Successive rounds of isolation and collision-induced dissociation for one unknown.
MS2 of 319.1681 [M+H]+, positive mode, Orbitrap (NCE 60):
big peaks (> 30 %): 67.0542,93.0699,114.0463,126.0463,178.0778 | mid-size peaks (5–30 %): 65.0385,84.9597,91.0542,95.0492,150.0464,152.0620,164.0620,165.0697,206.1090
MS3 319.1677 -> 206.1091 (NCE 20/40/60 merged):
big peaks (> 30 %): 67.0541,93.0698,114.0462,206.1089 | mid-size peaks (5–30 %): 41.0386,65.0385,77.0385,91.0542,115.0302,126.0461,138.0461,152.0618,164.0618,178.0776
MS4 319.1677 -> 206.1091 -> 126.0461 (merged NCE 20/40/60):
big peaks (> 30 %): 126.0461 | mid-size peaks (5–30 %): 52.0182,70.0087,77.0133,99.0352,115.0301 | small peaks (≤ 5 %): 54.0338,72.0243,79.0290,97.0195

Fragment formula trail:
C15H20FN6O+ -(C4H7N3O)-> C11H13FN3+ -(C6H8)-> C5H5FN3+
1. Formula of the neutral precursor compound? C15H19FN6O
2. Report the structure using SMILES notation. COCc1cn(C2CC3CCC(C2)N3c2ncc(F)cn2)nn1
